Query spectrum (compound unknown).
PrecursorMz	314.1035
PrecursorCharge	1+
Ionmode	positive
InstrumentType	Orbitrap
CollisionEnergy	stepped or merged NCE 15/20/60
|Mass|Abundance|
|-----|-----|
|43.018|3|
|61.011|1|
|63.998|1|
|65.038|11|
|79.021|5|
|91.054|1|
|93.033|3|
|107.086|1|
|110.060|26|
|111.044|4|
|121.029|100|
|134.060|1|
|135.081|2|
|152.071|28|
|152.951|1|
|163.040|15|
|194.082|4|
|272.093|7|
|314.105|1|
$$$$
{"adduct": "[M+H]+", "neutral_mass": "313.0950", "fragments": "152.071 C8H10NO2+; 121.029 C7H5O2+; 110.060 C6H8NO+", "formula": "C17H15NO5", "smiles": "CC(=O)Nc1ccc(OC2(C)OC(=O)c3ccccc3O2)cc1", "name": "Parcetasal"}
